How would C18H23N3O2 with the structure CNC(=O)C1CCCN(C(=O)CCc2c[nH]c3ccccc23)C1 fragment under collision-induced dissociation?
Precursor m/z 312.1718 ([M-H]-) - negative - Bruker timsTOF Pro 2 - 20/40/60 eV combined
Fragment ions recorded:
strong (>30%): 141.1035 [C7H13N2O-] 183.1140 [C9H15N2O2-] 312.1724 [C18H22N3O2-]
medium (5-30%): 72.0455 [C3H6NO-] 116.0512 [C8H6N-]
Ion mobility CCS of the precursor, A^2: 168.8
